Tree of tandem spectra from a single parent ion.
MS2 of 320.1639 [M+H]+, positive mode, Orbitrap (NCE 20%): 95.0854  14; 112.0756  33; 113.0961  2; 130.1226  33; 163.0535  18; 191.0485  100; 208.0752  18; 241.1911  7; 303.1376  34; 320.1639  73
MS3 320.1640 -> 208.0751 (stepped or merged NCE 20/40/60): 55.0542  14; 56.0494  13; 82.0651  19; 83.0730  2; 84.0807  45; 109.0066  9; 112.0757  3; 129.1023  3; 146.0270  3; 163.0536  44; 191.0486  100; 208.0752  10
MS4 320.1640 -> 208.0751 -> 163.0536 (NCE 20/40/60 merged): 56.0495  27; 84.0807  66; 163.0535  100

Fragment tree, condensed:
C13H26N3O4S+ -(C7H12O)-> C6H14N3O3S+ -(CH3NO)-> C5H11N2O2S+
Which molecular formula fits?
C13H25N3O4S
Top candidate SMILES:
NS(=O)(=O)N1CCC(C(=O)NC2CCC(CO)CC2)CC1
